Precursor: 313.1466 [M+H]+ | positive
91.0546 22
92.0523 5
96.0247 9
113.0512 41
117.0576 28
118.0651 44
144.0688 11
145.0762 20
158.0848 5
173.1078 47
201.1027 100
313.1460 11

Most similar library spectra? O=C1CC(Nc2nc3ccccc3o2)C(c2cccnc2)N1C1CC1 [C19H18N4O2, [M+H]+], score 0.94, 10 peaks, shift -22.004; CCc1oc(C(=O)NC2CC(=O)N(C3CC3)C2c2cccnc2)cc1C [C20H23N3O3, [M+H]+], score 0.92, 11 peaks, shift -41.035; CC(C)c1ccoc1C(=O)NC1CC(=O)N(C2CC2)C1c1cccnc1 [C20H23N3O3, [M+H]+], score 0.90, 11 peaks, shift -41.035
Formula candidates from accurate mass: C17H17FN4O (+2.2 ppm), C18H26Cl2 (-5.9 ppm), C13H23ClF2N2O2 (-7.3 ppm), C15H27Cl2FO (-9.5 ppm), C10H22FN4O4P (+9.8 ppm); 35 CHNOPSFCl formulas within 10 ppm
Determine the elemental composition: C17H17FN4O
What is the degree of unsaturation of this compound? 11
Translate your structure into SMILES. O=C1CC(Nc2ncccc2F)C(c2cccnc2)N1C1CC1
What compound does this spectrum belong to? (4R,5S)-1-cyclopropyl-4-[(3-fluoropyridin-2-yl)amino]-5-(pyridin-3-yl)pyrrolidin-2-one
Instrument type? Bruker timsTOF Pro 2
Which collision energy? stepped 20/40/60 eV
CCS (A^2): 176.6
